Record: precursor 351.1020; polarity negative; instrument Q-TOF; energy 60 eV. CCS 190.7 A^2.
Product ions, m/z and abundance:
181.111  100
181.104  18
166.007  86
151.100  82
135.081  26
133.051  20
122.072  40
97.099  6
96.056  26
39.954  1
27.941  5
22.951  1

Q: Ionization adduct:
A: [M-H]-
Q: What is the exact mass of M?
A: 352.1102
Q: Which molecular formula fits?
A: C16H18ClFN4O2
Q: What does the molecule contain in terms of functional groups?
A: amide, benzene ring, aryl fluoride, aryl chloride
Q: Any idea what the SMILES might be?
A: C(C(=O)NCC1CCOC1c1nnc(C)[nH]1)c1c(F)cccc1Cl
Q: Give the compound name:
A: 2-(2-chloro-6-fluorophenyl)-N-{[(2S,3S)-2-(5-methyl-4H-1,2,4-triazol-3-yl)oxolan-3-yl]methyl}acetamide
